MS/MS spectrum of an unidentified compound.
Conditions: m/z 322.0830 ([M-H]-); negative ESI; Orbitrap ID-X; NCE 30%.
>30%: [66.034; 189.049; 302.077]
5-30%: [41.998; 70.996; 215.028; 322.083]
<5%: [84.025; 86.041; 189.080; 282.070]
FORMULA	C15H15F2N3OS
GROUPS	urea; benzene ring; pyrrolidine; thiazole
SMILES	Cc1csc(-c2ccc(NC(=O)N3CCC(F)(F)C3)cc2)n1
